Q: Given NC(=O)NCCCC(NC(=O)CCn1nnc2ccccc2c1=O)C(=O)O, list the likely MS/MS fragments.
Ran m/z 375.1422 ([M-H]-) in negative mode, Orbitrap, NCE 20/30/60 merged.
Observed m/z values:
strong (>30%): 146.0349 185.0916 228.0971
medium (5-30%): 41.9980 83.0609 90.0343 118.0292 131.0818 141.1026 332.1341 375.1395
weak (<5%): 70.0292 85.0765 211.0708
